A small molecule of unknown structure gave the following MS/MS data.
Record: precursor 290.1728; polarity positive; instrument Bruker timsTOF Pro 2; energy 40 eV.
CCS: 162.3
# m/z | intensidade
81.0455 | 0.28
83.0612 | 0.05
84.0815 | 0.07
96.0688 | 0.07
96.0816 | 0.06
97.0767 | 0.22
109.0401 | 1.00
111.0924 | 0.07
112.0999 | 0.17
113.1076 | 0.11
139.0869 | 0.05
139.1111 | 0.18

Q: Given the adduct [M+H]+, what is the neutral mass? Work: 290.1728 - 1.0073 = 289.1655 Da.
Exam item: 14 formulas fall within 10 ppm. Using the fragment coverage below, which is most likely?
C13H19N7O +1.4 ppm, 100%
C10H20FN7O2 -2.5 ppm, 100%
C11H24N5O2P -4.3 ppm, 100%
C12H24ClN5O -4.9 ppm, 57%
C12H23N3O5 +6.1 ppm, 57%
Candidate C13H19N7O preferred (+1.4 ppm, RDBE 8); candidates such as C10H20FN7O2 achieve the same coverage only with more heteroatom kinds.
Here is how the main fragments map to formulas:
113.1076 C6H13N2+, loss of C7H7N5O
112.0999 C6H12N2+, loss of C7H8N5O
109.0401 C5H5N2O+, loss of C8H15N5
97.0767 C5H9N2+, loss of C8H11N5O
81.0455 C4H5N2+, loss of C9H15N5O
Annotation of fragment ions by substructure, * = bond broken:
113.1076 *C1CN(*)CC1N(C)C
112.0999 *C1CN(*)CC1N(C)C
109.0401 *C(=O)Cc1ncc[nH]1
81.0455 *Cc1ncc[nH]1
Assigned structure CN(C)C1CN(C(=O)Cc2ncc[nH]2)CC1n1ccnn1; molecular formula C13H19N7O.
